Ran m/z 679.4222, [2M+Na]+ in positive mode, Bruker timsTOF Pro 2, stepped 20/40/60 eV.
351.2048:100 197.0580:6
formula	C20H28N2O2
precursor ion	C40H56N4NaO4+
fragments	351.2048 C20H28N2NaO2+; 197.0580 C11H10NaO2+
smiles	CCC(CC)CN(CCC#N)C(=O)c1cccc2c1OC(C)(C)C2
